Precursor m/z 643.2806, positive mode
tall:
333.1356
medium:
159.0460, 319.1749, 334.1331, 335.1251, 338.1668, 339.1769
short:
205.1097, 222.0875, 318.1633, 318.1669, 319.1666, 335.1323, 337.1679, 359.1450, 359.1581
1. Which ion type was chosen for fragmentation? [2M+Na]+
2. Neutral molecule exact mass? 310.1463
3. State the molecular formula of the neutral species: C14H22N4O2S
4. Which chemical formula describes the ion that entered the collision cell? C28H44N8NaO4S2+
5. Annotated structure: CC(C)Cc1nc(C(=O)N2CCC(NC(N)=O)CC2)cs1
6. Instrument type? Bruker timsTOF Pro 2
7. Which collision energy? 60 eV
8. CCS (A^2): 241.2
